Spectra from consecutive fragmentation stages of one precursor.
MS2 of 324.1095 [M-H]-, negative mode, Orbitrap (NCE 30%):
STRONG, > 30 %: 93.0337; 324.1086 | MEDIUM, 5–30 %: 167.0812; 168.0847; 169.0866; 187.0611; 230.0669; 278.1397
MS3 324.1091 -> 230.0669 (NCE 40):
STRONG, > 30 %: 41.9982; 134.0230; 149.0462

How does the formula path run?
C16H14N5O3- -(C6H6O)-> C10H8N5O2-
FORMULA: C16H15N5O3
SMILES: Cn1cnc2c(C(=O)N3CC(Oc4ccccc4)C3)[nH]nc2c1=O
